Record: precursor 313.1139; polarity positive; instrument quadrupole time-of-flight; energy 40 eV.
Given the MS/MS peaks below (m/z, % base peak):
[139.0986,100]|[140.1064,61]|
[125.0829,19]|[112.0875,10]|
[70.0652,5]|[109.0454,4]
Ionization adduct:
[M+H]+
What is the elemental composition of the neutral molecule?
C13H17FN4O2S
Please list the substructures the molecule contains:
sulfonamide; benzene ring; aryl fluoride
Predicted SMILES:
Cc1cc(S(=O)(=O)Nc2nc(C(C)C)nn2C)ccc1F
